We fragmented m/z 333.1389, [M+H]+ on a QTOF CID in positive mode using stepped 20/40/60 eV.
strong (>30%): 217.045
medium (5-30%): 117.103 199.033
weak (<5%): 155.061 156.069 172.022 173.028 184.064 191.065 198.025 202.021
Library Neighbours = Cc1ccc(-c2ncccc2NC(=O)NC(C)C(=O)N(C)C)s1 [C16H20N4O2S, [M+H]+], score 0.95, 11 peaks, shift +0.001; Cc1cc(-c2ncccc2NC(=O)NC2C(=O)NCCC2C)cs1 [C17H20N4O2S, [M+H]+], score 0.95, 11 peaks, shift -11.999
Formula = C16H20N4O2S
Fragments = 217.045 C11H9N2OS+; 199.033 C11H7N2S+; 117.103 C5H13N2O+
Smiles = Cc1cc(-c2ncccc2NC(=O)NC(C)C(=O)N(C)C)cs1
